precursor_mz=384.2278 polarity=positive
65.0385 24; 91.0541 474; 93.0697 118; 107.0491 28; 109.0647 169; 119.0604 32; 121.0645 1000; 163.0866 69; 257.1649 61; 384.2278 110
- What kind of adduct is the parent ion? [M+H]+
- What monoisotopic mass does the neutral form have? 383.2209
- Possible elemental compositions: C12H27F2N9O3 (+0.1 ppm), C22H29N3O3 (-1.0 ppm), C13H31FN7O3P (-1.3 ppm), C15H29N9OS (-2.8 ppm), C22H32ClF2N (+3.6 ppm); 21 CHNOPSFCl formulas within 5 ppm
- Neutral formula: C22H29N3O3
- Assigned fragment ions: 121.0645 C8H9O+, 109.0647 C7H9O+, 91.0541 C7H7+
- Motif-indicating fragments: 91.0541 = benzyl/tropylium
- Which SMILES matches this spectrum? COc1ccccc1CN(CC1CCCO1)C(=O)c1c2c(nn1C)CCCC2
- MS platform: Orbitrap ID-X
- CE: merged NCE 20/30/60
